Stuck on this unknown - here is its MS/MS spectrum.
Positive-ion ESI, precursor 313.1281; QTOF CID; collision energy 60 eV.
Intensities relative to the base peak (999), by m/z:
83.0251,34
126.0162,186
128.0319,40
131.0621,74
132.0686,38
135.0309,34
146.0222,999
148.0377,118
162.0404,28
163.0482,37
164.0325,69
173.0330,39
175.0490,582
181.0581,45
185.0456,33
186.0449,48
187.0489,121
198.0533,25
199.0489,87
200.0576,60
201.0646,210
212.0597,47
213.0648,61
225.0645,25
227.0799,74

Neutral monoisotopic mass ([M+H]+): 313.1281 - 1.0073 = 312.1208 Da
43 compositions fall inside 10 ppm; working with C14H15F3N4O (+3.3 ppm; RDBE 8).
Taking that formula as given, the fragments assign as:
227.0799 C11H10F3N2+, loss of C3H6N2O
201.0646 C9H8F3N2+, loss of C5H8N2O
199.0489 C9H6F3N2+, loss of C5H10N2O
187.0489 C8H6F3N2+, loss of C6H10N2O
175.0490 C7H6F3N2+, loss of C7H10N2O
148.0377 C6H5F3N+, loss of C8H11N3O
146.0222 C6H3F3N+, loss of C8H13N3O
Parts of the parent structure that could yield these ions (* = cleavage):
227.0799 *C1CCN(c2ccc(C(F)(F)F)cn2)CC1
148.0377 *c1ccc(C(F)(F)F)cn1
146.0222 *c1ccc(C(F)(F)F)cn1
It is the C14H15F3N4O compound drawn as Cc1noc(C2CCN(c3ccc(C(F)(F)F)cn3)CC2)n1.
